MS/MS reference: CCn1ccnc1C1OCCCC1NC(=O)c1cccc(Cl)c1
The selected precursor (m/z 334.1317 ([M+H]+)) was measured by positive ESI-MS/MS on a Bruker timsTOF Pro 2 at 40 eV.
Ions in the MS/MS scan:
82.0533 Th / 5 C4H6N2+
97.0764 Th / 4 C5H9N2+
109.0767 Th / 9 C6H9N2+
110.0843 Th / 17 C6H10N2+
111.0002 Th / 11 C6H4Cl+
111.0918 Th / 5 C6H11N2+
123.0923 Th / 4 C7H11N2+
137.0717 Th / 8 C7H9N2O+
138.9955 Th / 56 C7H4ClO+
149.1079 Th / 6 C9H13N2+
151.0874 Th / 27 C8H11N2O+
151.1237 Th / 5 C9H15N2+
161.1083 Th / 4
179.1183 Th / 100 C10H15N2O+
249.0794 Th / 11
316.1216 Th / 11 C17H19ClN3O+
Collision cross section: 180.5
